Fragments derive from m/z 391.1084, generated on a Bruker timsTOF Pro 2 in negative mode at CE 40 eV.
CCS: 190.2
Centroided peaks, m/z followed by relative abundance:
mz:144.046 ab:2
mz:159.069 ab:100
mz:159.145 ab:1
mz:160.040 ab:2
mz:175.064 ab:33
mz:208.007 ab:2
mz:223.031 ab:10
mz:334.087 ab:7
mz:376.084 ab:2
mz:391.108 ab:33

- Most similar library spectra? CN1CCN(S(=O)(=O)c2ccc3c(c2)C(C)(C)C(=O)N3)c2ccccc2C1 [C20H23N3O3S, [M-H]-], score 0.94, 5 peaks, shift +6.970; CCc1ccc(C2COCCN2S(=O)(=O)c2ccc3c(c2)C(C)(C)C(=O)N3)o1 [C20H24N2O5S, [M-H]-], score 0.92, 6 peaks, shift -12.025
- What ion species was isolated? [M-H]-
- Formula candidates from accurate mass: C23H18F2N2S (-0.5 ppm), C17H20N4O5S (+0.6 ppm), C21H22ClFO4 (-8.6 ppm); 163 CHNOPSFCl formulas within 10 ppm
- What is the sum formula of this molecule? C17H20N4O5S
- formula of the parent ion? C17H19N4O5S-
- In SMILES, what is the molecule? Cc1nnc(C2CN(S(=O)(=O)c3ccc4c(c3)C(C)(C)C(=O)N4)CCO2)o1
